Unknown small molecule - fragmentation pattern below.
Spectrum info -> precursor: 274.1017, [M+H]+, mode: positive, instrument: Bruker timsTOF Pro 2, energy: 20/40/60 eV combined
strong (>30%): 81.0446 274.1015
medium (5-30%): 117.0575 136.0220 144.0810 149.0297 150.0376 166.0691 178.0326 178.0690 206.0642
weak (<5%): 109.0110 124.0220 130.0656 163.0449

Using [M+H]+, the arithmetic 274.1017 - 1.0073 gives 273.0944 Da for M.
27 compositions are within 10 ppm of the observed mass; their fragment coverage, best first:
C11H16FN3O2S -1.1 ppm, 99%
C14H15N3OS +3.1 ppm, 99%
C7H12FN9S +8.7 ppm, 90%
Tied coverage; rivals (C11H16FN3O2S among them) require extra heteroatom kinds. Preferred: C14H15N3OS, +3.1 ppm, RDBE 9.
Fragment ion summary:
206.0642 C11H12NOS+, loss of C3H4N2
178.0690 C10H12NS+, loss of C4H4N2O
166.0691 C9H12NS+, loss of C5H4N2O
150.0376 C8H8NS+, loss of C6H8N2O
144.0810 C10H10N+, loss of C4H6N2OS
136.0220 C7H6NS+, loss of C7H10N2O
81.0446 C4H5N2+, loss of C10H11NOS
All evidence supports C14H15N3OS with the connectivity O=C(Cn1cccn1)N1CCCSc2ccccc21.
